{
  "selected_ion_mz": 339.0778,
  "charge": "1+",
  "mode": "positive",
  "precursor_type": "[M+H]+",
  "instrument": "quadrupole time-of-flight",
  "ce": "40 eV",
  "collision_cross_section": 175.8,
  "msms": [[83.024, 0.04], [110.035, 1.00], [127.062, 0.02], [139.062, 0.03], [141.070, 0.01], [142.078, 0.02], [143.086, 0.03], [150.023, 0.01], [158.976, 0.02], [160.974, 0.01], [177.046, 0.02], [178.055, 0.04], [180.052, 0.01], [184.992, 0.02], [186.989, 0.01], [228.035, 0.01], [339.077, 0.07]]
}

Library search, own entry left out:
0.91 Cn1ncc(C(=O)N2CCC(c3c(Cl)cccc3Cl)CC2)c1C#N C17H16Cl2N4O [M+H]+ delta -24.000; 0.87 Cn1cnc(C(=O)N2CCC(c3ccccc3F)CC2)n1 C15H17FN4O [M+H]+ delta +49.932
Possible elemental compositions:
C11H16F5O4P (-0.3 ppm), C15H16Cl2N4O (+1.2 ppm), C15H15ClF4O2 (+2.5 ppm); 111 CHNOPSFCl formulas within 10 ppm
What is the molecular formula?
C15H16Cl2N4O
Which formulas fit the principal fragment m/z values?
178.055 C11H11Cl+; 143.086 C11H11+; 110.035 C4H4N3O+
Output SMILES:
Cn1cnc(C(=O)N2CCC(c3c(Cl)cccc3Cl)CC2)n1
